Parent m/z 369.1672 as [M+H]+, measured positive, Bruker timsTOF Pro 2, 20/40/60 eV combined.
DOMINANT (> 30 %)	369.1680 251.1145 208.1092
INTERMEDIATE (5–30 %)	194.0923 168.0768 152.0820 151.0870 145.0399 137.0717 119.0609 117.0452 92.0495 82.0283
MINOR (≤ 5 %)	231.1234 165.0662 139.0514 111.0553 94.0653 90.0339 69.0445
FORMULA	C18H20N6O3
SMILES	c1nc(C(=O)NC2CCN(c3cc(=O)n(C)c(=O)n3C)C2)n2ccccc12
